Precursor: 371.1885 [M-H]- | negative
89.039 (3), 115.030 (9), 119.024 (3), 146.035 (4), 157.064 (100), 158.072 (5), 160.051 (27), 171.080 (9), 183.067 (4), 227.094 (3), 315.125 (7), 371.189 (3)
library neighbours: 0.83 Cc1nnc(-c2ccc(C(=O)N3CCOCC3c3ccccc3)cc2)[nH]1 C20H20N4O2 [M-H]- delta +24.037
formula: C23H24N4O
smiles: Cc1nc(-c2ccc(C(=O)N3C4CCC3CC(c3ccccc3)C4)cc2)n[nH]1
name: (1R,3R,5S)-8-[4-(5-methyl-4H-1,2,4-triazol-3-yl)benzoyl]-3-phenyl-8-azabicyclo[3.2.1]octane
instrument: Orbitrap ID-X
collision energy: NCE 75%
